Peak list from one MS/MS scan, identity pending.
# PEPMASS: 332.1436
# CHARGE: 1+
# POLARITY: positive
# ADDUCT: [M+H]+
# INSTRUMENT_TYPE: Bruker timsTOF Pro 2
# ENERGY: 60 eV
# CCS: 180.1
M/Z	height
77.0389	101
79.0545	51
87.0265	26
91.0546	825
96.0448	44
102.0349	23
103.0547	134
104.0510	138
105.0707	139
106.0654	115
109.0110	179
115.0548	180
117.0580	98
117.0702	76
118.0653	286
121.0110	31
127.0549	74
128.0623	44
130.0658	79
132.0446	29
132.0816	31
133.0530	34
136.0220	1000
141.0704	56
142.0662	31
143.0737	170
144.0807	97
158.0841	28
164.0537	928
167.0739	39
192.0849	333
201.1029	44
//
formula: C17H21N3O2S
groups: amide; tertiary amine; thioether; benzene ring
smiles: Cc1cc(CNC(=O)C(c2ccccc2)N2CCSCC2)no1
